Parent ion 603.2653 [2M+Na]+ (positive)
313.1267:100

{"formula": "C14H18N4O3", "precursor_ion": "C28H36N8NaO6+", "fragments": "313.1267 C14H18N4NaO3+", "instrument": "Bruker timsTOF Pro 2", "collision_energy": "20 eV", "ccs": "235.3"}
